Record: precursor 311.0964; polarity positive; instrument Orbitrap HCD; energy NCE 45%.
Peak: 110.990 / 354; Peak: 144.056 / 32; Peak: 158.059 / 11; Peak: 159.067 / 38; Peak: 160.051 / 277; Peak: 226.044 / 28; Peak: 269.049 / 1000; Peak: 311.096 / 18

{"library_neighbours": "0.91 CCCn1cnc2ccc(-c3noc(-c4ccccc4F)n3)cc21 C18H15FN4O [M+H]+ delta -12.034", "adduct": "[M+H]+", "candidate_formulas": "C11H17F2N2O4P (-0.9 ppm), C16H14N4OS (+0.9 ppm), C12H20Cl2F4 (+4.2 ppm), C10H17Cl2FN6 (+5.0 ppm); 29 CHNOPSFCl formulas within 5 ppm", "formula": "C16H14N4OS", "smiles": "c1cc(-c2noc(-c3cccs3)n2)cc2c1ncn2C(C)C", "name": "1-(PROPAN-2-YL)-6-[5-(THIOPHEN-2-YL)-1,2,4-OXADIAZOL-3-YL]-1H-1,3-BENZODIAZOLE"}
